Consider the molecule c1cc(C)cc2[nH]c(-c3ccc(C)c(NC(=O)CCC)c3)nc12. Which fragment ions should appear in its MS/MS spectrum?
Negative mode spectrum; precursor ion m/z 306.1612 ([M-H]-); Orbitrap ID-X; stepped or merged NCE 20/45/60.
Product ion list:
131.0607:4 209.1074:5 221.0948:20 235.1106:5 236.1183:86 262.0975:2 306.1602:100
